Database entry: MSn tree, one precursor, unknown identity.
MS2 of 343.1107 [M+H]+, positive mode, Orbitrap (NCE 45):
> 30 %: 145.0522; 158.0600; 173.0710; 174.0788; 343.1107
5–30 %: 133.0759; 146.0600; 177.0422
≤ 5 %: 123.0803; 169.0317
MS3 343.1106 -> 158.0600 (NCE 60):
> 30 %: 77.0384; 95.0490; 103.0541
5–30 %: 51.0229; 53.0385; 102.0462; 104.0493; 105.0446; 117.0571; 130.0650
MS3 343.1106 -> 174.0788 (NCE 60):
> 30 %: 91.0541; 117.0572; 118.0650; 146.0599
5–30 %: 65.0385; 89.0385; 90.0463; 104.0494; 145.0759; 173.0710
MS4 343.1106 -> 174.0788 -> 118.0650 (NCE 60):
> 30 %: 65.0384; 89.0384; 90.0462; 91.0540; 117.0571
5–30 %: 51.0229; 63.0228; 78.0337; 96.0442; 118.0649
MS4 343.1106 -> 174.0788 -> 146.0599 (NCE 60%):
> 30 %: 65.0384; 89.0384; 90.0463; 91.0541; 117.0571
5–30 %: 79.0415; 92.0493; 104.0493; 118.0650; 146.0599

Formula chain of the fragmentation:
C18H19N2O3S+ -(C8H11NO2S)-> C10H8NO+
C18H19N2O3S+ -(C8H9O2S)-> C10H10N2O+ -(C2H2NO)-> C8H8N+
C18H19N2O3S+ -(C8H9O2S)-> C10H10N2O+ -(CH2N)-> C9H8NO+
What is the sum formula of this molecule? C18H18N2O3S
Translate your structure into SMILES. Cc1ccc(S(=O)(=O)NCc2cncc(-c3ccco3)c2)cc1C
